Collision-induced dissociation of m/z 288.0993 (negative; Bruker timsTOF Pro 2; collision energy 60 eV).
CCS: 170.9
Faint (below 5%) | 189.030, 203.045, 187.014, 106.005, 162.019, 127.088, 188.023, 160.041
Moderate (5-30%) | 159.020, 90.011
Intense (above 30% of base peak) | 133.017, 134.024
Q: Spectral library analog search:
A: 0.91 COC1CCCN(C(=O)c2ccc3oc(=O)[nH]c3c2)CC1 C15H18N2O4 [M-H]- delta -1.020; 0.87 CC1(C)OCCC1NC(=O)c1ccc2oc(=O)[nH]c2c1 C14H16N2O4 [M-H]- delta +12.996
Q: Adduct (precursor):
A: [M-H]-
Q: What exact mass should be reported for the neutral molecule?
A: 289.1063
Q: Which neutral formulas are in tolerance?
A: C14H15N3O4 (+1.1 ppm), C8H21Cl2N5O2 (-2.3 ppm), C7H12F5N7 (-3.0 ppm); 33 CHNOPSFCl formulas within 10 ppm
Q: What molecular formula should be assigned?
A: C14H15N3O4
Q: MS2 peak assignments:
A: 159.020 C8H3N2O2-; 134.024 C7H4NO2-; 133.017 C7H3NO2-
Q: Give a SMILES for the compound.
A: CCN(C(=O)c1ccc2oc(=O)[nH]c2c1)C1CCNC1=O
